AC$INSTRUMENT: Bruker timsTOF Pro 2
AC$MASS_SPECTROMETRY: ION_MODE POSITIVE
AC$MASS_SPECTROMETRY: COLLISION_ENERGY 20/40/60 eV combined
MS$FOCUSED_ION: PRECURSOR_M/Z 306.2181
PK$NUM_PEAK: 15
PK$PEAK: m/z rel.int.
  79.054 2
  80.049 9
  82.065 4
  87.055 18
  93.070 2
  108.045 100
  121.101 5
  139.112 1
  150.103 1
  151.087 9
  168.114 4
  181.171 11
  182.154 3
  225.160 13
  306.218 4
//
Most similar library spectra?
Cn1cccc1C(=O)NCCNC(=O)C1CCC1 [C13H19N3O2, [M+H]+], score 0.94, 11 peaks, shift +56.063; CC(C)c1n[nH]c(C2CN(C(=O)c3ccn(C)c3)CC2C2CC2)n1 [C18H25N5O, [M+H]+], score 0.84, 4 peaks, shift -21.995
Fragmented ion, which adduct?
[M+H]+
Neutral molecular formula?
C17H27N3O2
Can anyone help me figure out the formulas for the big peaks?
225.160 C12H21N2O2+; 181.171 C11H21N2+; 151.087 C8H11N2O+; 108.045 C6H6NO+; 87.055 C3H7N2O+
Molecular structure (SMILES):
Cn1cccc1C(=O)NCCNC(=O)CCC1CCCCC1
Which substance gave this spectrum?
3-cyclohexyl-N-{2-[(1-methyl-1H-pyrrol-2-yl)formamido]ethyl}propanamide
